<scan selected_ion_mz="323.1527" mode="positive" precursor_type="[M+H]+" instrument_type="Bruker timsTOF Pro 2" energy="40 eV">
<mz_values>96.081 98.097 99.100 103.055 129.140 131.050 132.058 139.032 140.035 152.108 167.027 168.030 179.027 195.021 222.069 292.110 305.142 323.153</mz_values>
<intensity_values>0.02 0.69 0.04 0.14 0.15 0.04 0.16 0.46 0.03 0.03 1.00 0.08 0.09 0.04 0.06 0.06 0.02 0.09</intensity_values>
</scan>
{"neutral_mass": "322.1448", "formula": "C17H23ClN2O2", "smiles": "CNCC1CCCN(C(=O)C2COc3ccc(Cl)cc3C2)C1", "name": "{[1-(6-chloro-3,4-dihydro-2H-1-benzopyran-3-carbonyl)piperidin-3-yl]methyl}(methyl)amine"}
